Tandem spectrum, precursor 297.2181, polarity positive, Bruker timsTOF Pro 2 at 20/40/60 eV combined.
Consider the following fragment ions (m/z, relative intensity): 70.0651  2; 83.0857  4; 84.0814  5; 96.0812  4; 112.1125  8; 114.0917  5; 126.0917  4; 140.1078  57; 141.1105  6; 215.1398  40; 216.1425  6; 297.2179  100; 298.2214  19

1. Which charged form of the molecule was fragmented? [M+H]+
2. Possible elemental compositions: C9H28N8OS (+0.5 ppm), C16H28N2O3 (+2.8 ppm), C11H29ClN6O (+5.7 ppm), C11H26F2N6O (-9.4 ppm); 11 CHNOPSFCl formulas within 10 ppm
3. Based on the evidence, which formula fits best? C16H28N2O3
4. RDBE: 4
5. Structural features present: amide, tertiary amine, morpholine, pyrrolidine
6. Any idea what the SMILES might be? O=C(COC1CCCCC1)NCC1CN2CCCC2CO1
